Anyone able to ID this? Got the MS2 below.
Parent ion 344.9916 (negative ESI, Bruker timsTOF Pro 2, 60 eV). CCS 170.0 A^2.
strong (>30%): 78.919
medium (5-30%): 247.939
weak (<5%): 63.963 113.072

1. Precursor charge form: [M-H]-
2. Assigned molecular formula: C12H15BrN2O3S
3. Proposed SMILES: C=CCNC(=O)CNS(=O)(=O)c1ccc(Br)cc1C
